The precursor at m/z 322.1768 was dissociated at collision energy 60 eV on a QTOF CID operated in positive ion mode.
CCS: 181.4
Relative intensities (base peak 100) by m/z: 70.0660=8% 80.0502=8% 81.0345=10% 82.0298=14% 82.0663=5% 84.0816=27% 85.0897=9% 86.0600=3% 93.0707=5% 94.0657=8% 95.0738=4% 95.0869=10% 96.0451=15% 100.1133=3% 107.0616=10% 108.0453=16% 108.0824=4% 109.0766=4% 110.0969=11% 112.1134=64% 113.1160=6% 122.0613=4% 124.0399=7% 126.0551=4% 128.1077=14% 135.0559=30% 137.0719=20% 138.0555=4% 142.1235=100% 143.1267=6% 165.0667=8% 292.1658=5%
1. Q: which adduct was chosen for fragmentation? [M+H]+
2. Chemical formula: C16H23N3O4
3. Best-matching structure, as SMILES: CC1CN(C(=O)Cn2cnc3c(c2=O)COCC3)CC(C)(C)O1
4. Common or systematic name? 3-[2-oxo-2-(2,2,6-trimethylmorpholin-4-yl)ethyl]-3H,4H,5H,7H,8H-pyrano[4,3-d]pyrimidin-4-one
